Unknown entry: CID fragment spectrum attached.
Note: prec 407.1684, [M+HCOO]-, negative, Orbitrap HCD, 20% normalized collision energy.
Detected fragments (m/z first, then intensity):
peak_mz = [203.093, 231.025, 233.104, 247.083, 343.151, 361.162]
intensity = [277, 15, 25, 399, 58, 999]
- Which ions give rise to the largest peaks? 361.162 C16H21N6O4-, 343.151 C16H19N6O3-, 247.083 C11H11N4O3-, 203.093 C10H11N4O-
- m/z 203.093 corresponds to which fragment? C10H11N4O-
- Can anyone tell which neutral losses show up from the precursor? CH2O2 (formic acid from the adduct) to 361.162
- What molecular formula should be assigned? C16H22N6O4
- What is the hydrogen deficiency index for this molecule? 9
- NP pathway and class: Amino acids and Peptides > Small peptides > Tripeptides
- Functional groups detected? amide; lactam; pyrrolidine; imidazole
- Title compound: protirelin
- Elucidated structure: N(C(=O)C1CCC(=O)N1)C(Cc1cnc[nH]1)C(=O)N1CCCC1C(N)=O
